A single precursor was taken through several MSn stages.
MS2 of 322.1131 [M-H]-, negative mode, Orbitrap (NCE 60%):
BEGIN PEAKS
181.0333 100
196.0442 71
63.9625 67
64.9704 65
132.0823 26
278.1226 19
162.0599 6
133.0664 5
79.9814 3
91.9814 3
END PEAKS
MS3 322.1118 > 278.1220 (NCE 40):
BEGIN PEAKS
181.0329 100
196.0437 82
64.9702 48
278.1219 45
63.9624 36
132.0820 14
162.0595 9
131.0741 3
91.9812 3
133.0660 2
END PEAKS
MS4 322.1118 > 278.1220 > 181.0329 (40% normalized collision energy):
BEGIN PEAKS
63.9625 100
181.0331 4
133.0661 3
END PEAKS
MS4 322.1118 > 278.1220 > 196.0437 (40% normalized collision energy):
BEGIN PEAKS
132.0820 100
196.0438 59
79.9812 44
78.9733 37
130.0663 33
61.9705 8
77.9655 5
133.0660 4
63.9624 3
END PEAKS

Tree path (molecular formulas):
C16H20NO4S- -(CO2)-> C15H20NO2S- -(C6H11N)-> C9H9O2S-
C16H20NO4S- -(CO2)-> C15H20NO2S- -(C6H10)-> C9H10NO2S-
1. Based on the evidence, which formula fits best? C16H21NO4S
2. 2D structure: O=C(O)CC1CCCCN1S(=O)(=O)c1ccc2c(c1)CCC2
